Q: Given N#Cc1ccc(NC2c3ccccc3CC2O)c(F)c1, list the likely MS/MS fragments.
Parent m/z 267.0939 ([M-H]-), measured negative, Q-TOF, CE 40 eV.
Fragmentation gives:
135.0365 / 100 C7H4FN2-
100.0198 / 23 C7H2N-
115.0304 / 14 C7H3N2-
102.0348 / 13 C7H4N-
120.0252 / 12 C7H3FN-
132.0334 / 5
88.0191 / 3 C6H2N-
Collision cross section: 161.2
